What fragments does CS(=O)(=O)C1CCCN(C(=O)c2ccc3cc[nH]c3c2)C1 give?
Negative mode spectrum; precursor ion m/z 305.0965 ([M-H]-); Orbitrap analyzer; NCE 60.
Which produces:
[41.998, 10] CNO- | [63.962, 78] O2S- | [78.985, 100] CH3O2S- | [115.042, 16] C8H5N- | [116.050, 7] C8H6N- | [118.030, 2] | [171.056, 25] C10H7N2O- | [185.071, 10] C11H9N2O- | [197.071, 6] C12H9N2O- | [225.103, 42] C14H13N2O-
